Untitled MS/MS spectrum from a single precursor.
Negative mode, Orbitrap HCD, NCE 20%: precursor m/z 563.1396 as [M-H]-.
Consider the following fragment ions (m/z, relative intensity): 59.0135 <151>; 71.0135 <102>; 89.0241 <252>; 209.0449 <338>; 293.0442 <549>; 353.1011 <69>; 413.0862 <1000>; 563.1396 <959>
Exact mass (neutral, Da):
564.1479
Precursor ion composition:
C26H27O14-
Give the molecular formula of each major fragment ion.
413.0862 C21H17O9-, 293.0442 C17H9O5-, 89.0241 C3H5O3-
Notable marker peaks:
59.0135 = acetate or sugar cross-ring ion
What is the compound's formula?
C26H28O14
Chemical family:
Flavonoids / Flavonoid glycosides
Translate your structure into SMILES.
c1(C2OC(CO)C(O)C(O)C2OC2OCC(O)C(O)C2O)c(O)cc2oc(-c3ccc(O)cc3)cc(=O)c2c1O
Annotated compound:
Isovitexin 2''-O-arabinoside
